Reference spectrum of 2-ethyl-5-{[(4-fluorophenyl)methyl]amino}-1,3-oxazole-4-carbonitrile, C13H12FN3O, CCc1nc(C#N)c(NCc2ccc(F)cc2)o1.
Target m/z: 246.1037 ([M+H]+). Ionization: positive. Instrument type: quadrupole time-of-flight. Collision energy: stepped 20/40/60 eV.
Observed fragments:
**dominant (>30%)** 109.045 [C7H6F+]
**intermediate (5-30%)** 83.029
**minor (<5%)** 246.104 [C13H13FN3O+]
